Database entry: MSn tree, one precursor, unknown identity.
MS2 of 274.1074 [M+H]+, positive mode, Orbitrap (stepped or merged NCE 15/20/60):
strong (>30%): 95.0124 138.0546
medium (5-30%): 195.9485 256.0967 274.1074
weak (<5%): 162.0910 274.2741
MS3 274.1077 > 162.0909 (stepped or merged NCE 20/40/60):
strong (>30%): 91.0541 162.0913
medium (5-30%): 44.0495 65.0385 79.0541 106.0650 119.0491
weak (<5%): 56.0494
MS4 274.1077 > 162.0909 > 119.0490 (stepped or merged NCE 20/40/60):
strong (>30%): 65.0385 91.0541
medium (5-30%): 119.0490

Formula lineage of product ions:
C15H16NO4+ -(C5H4O3)-> C10H12NO+ -(C2H5N)-> C8H7O+
FORMULA	C15H15NO4
SMILES	O=C(c1ccoc1)N1CCOc2ccccc2C1CO
